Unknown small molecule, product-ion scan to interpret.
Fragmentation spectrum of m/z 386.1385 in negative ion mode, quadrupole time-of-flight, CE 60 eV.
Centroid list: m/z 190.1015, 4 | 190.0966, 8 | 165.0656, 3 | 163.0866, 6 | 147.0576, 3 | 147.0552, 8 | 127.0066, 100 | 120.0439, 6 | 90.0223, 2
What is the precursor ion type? [M-H]-
Annotate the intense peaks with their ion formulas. 190.0966 C10H12N3O-, 163.0866 C9H11N2O-, 147.0552 C8H7N2O-, 127.0066 C5H4ClN2-, 120.0439 C7H6NO-
Assign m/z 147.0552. C8H7N2O-
Elemental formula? C19H22ClN5O2
Unsaturation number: 11
What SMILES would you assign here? c1cc(N(C)C)cc(C(=O)N2CCCC(C(=O)Nc3ccc(Cl)cn3)C2)n1
